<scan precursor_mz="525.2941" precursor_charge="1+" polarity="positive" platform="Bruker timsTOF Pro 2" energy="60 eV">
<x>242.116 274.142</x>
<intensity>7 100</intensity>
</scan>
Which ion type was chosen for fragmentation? [2M+Na]+. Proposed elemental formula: C14H21NO3. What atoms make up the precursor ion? C28H42N2NaO6+. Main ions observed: 274.142 C14H21NNaO3+, 242.116 C13H17NNaO2+. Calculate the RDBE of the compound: 5. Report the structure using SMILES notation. C1CC(CNC(=O)c2ccco2)(OC)CCC1C.
